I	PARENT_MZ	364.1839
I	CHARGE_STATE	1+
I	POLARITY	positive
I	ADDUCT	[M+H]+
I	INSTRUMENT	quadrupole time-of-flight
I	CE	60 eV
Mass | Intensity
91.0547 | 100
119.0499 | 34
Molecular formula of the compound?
C19H23F2N3O2
Which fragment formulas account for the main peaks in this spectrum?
91.0547 C7H7+
Annotation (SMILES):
C(=O)(c1cccc(Cn2nc(C)cc2C)c1)N1CCOCC1CC(F)F
